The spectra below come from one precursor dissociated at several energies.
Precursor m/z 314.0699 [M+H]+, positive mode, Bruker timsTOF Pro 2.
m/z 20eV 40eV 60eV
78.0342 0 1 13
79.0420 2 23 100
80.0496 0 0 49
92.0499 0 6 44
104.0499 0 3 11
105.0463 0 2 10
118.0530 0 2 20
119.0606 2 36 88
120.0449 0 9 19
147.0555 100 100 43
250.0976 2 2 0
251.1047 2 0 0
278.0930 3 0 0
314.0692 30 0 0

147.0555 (C8H7N2O+) dominates at low energy and 79.0420 (C5H5N+) at high energy.
- What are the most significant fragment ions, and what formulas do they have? 147.0555 C8H7N2O+; 120.0449 C7H6NO+; 119.0606 C7H7N2+; 118.0530 C7H6N2+; 104.0499 C7H6N+; 92.0499 C6H6N+; 80.0496 C5H6N+; 79.0420 C5H5N+
- Composition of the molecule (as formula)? C16H12ClN3O2
- Compound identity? N-(5-chloro-2-methylphenyl)-5-(pyridin-4-yl)-1,2-oxazole-3-carboxamide
- Structure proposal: C(=O)(Nc1cc(Cl)ccc1C)c1cc(-c2ccncc2)on1
